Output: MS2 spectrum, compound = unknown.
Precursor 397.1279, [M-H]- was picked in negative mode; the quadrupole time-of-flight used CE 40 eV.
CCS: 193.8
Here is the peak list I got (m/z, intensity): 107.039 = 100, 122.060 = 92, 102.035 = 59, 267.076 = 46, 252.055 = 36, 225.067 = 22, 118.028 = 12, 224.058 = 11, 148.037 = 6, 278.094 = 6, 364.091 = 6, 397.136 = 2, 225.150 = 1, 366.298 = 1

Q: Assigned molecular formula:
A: C23H18N4O3
Q: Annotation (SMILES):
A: COc1cccc(NC(=O)c2ccccc2NC(=O)c2cnc3ccccc3n2)c1
Q: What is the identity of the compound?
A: N-{2-[(3-methoxyphenyl)carbamoyl]phenyl}quinoxaline-2-carboxamide
